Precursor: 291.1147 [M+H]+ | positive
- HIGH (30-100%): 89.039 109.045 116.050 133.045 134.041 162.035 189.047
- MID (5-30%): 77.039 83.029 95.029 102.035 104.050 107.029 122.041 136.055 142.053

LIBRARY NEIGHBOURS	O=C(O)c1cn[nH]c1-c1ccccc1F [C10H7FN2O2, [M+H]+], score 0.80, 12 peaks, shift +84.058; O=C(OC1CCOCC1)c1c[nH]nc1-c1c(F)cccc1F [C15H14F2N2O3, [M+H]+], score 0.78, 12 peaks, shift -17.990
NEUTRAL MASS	290.1067
CANDIDATE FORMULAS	C9H21Cl2FN4O (-0.8 ppm), C15H15FN2O3 (+2.6 ppm), C13H20FO4P (-3.1 ppm), C8H12F2N8O2 (+7.9 ppm); 40 CHNOPSFCl formulas within 10 ppm
FORMULA	C15H15FN2O3
SMILES	O=C(OC1CCOCC1)c1c[nH]nc1-c1ccccc1F
INSTRUMENT	Bruker timsTOF Pro 2
COLLISION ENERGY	60 eV
CCS	170.9
